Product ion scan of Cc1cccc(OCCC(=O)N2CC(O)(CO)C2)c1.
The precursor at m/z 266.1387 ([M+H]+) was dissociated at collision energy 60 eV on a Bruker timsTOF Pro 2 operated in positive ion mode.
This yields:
91.0551[100][C7H7+] 82.0292[20][C4H4NO+] 77.0403[6][C6H5+] 121.0674[4] 93.0707[3][C7H9+] 86.0608[3][C4H8NO+]
65.0391[2][C5H5+] 104.0717[2][C4H10NO2+]
